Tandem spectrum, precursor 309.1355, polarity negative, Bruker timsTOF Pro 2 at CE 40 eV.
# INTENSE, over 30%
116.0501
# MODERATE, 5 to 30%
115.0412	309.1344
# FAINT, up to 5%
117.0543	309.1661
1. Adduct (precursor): [M-H]-
2. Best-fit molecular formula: C17H18N4O2
3. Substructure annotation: amide; benzene ring; indole; pyrazole
4. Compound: N-{1-[(oxolan-2-yl)methyl]-1H-pyrazol-4-yl}-1H-indole-5-carboxamide
5. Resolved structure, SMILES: O=C(Nc1cnn(CC2CCCO2)c1)c1ccc2[nH]ccc2c1
